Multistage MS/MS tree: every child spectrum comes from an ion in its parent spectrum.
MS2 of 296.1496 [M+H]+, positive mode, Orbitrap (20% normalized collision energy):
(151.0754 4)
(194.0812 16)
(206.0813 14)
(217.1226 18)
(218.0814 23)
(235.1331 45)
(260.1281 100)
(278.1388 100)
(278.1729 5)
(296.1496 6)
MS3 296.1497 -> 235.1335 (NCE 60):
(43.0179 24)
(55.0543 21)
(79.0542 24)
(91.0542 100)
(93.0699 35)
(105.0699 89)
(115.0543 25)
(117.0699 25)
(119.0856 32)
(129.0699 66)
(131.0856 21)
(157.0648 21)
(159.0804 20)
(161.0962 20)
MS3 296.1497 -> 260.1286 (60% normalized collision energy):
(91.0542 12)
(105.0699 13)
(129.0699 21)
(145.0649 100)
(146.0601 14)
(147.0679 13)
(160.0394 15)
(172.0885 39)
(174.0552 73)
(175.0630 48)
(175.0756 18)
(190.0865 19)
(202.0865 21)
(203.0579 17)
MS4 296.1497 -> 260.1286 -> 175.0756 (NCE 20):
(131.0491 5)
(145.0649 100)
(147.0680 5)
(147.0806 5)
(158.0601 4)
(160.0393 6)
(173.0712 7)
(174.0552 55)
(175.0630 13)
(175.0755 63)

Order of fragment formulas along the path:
C15H22NO5+ -(CH3NO2)-> C14H19O3+
C15H22NO5+ -(H4O2)-> C15H18NO3+ -(C4H7NO)-> C11H11O2+
formula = C15H21NO5
smiles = COc1c(C)c(OCC(O)C(C)(C)O)cc2c1CNC2=O
name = Arcopiniol C
